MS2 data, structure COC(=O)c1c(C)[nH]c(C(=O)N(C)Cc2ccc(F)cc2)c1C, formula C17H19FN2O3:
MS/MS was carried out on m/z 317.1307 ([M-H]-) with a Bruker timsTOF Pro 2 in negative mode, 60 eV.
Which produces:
92.0509 617
93.0589 271
95.0298 87
120.0456 124
121.0535 619
122.0617 80
134.0352 24
134.0395 81
137.0475 67
150.0800 58
151.0642 999
180.0645 26
